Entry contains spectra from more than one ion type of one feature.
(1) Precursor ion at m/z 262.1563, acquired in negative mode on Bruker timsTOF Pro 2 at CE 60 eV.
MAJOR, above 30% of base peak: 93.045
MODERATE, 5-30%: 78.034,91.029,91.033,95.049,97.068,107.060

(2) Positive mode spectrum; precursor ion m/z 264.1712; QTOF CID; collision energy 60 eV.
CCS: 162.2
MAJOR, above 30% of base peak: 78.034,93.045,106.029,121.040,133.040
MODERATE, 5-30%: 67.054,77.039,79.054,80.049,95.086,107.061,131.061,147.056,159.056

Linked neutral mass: 263.1636 from 262.1563 as [M-H]-; 263.1639 from 264.1712 as [M+H]+
Q: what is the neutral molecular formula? C14H21N3O2. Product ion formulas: from the [M-H]- precursor, 107.060 C6H7N2-; 95.049 C6H7O-; 93.045 C5H5N2-; 91.029 C5H3N2-; 78.034 C5H4N-. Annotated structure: CNC(=O)c1cccnc1NCC1(O)CCCCC1.
